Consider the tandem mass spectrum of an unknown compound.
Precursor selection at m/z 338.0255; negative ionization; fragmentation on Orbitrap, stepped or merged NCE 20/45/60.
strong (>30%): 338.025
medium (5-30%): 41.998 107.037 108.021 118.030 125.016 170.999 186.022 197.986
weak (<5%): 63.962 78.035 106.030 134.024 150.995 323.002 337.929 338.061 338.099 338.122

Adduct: [M-H]-
Formula: C15H14ClNO4S
Smiles: COc1ccc(S(=O)(=O)NC(=O)Cc2ccc(Cl)cc2)cc1
